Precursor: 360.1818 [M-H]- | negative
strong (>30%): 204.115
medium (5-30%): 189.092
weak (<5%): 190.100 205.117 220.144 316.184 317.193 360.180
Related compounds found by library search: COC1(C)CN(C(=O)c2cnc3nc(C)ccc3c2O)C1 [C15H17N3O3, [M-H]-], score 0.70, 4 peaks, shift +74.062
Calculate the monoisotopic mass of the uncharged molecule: 361.1889
Possible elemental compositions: C20H27NO5 (+0.4 ppm), C13H27N7O3S (-1.5 ppm), C17H28FNO6 (-2.7 ppm), C21H28FNOS (+4.2 ppm), C19H28N3O2P (-7.9 ppm); 45 CHNOPSFCl formulas within 10 ppm
Elemental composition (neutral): C20H27NO5
Q: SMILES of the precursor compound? c1cc(OC)c(OC)cc1C1(C(=O)N2CCC(C(=O)O)C2)CCCCC1
Instrument: Bruker timsTOF Pro 2
Which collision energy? 40 eV
Collision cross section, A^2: 195.1
